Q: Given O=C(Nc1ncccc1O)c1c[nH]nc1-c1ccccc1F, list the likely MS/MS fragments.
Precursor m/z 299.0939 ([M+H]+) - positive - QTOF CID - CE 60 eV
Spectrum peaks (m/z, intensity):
m=66.034 i=3
m=83.030 i=6
m=83.061 i=3
m=93.045 i=25
m=94.029 i=31
m=102.034 i=5
m=107.030 i=25
m=111.056 i=100
m=114.035 i=12
m=122.041 i=11
m=133.046 i=35
m=134.041 i=62
m=146.041 i=6
m=148.020 i=3
m=162.036 i=50
m=189.047 i=28
